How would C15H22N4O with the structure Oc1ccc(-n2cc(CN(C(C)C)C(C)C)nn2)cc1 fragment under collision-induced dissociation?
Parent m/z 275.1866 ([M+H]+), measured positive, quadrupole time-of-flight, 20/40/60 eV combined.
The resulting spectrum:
72.081 0.02 <C4H10N+>
89.039 0.02
90.047 0.03
91.055 0.29
96.081 0.02 <C6H10N+>
101.039 0.02
102.128 0.06 <C6H16N+>
114.128 0.46 <C7H16N+>
117.058 0.33
118.065 0.24
128.050 0.06
146.061 1.00
189.103 0.08
205.135 0.02
233.140 0.03 <C12H17N4O+>
275.188 0.23 <C15H23N4O+>
